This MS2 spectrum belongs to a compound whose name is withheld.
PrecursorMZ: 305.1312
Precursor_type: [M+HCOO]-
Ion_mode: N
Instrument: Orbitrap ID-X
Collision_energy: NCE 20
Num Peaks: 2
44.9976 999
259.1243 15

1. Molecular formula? C13H17BN2O3
2. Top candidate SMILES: Cc1ccc2c(cnn2C2CCCCO2)c1B(O)O
